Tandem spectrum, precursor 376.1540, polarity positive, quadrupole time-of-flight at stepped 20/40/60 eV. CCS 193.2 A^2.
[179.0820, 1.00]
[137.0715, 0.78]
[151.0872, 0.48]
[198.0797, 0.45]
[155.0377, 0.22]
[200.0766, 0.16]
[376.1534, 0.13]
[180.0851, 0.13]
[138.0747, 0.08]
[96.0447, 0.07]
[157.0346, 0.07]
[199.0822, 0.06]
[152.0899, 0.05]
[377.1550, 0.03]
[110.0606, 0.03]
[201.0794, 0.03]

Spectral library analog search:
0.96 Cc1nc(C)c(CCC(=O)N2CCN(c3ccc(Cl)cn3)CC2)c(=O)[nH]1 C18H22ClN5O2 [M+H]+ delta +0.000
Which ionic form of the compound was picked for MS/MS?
[M+H]+
Which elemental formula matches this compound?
C18H22ClN5O2
Q: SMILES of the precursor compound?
Cc1nc(C)c(CCC(=O)N2CCN(c3ncccc3Cl)CC2)c(=O)[nH]1
Compound:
5-{3-[4-(3-chloropyridin-2-yl)piperazin-1-yl]-3-oxopropyl}-2,6-dimethyl-3,4-dihydropyrimidin-4-one
